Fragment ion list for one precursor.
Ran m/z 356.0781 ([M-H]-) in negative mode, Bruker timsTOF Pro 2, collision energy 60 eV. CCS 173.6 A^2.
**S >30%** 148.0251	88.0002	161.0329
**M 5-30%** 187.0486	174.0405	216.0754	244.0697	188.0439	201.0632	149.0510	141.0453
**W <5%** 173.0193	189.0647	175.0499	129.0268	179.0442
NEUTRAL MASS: 357.0856
FORMULA: C16H15ClF3N3O
GROUPS: amide; benzene ring; piperidine; imidazole; trifluoromethyl; aryl chloride
SMILES: O=C(c1ccccc1Cl)N1CCCC(c2ncc(C(F)(F)F)[nH]2)C1
